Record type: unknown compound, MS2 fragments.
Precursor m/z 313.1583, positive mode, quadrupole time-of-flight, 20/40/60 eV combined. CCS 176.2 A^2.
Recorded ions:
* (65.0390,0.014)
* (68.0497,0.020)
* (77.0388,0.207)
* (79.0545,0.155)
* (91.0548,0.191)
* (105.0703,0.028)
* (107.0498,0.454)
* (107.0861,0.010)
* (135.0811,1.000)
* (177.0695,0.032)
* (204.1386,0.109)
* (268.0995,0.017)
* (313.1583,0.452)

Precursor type [M+H]+; M(neutral) = 313.1583 - 1.0073 = 312.1510 Da.
Elemental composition C15H24N2O3S (+0.8 ppm, RDBE 5), picked from 36 formulas within 10 ppm.
Reading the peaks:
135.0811 C9H11O+, loss of C6H14N2O2S
107.0498 C7H7O+, loss of C8H18N2O2S
91.0548 C7H7+, loss of C8H18N2O3S; benzyl/tropylium
79.0545 C6H7+, loss of C9H18N2O3S
77.0388 C6H5+, loss of C9H20N2O3S; phenyl
Fragment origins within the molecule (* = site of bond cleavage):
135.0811 *Cc1cccc(OCC)c1
91.0548 *Cc1cccc(*)c1
79.0545 *c1cccc(*)c1
77.0388 *c1cccc(*)c1
We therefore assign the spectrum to C1C(S(=O)(=O)NCC)CCN1Cc1cccc(OCC)c1, a compound of formula C15H24N2O3S.
